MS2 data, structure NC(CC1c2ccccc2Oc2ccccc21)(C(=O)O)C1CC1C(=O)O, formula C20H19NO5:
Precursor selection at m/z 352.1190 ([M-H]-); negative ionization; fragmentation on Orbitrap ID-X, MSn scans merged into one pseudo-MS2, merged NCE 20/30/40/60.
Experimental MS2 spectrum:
>30%: 93.0344 [C6H5O-], 308.1279 [C19H18NO3-], 352.1174 [C20H18NO5-], 181.0656 [C13H9O-]
5-30%: 290.1175 [C19H16NO2-], 59.0135 [C2H3O2-], 195.0811 [C14H11O-], 114.0557 [C5H8NO2-], 71.0136 [C3H3O2-], 236.1072 [C16H14NO-], 65.0395 [C5H5-], 180.0578 [C13H8O-], 193.0655 [C14H9O-], 119.0502 [C8H7O-], 262.1228 [C18H16NO-]
<5%: 96.0453 [C5H6NO-], 112.0401 [C5H6NO2-], 234.0917 [C16H12NO-], 68.0503 [C4H6N-], 247.1118 [C18H15O-]
